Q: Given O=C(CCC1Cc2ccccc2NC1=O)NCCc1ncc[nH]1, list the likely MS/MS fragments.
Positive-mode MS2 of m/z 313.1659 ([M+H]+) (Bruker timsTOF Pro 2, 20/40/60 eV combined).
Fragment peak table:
Abundant [above 30% of base peak]:
95.061 112.088 132.045 174.092 202.087 313.166
Less abundant [5-30%]:
146.061 158.061
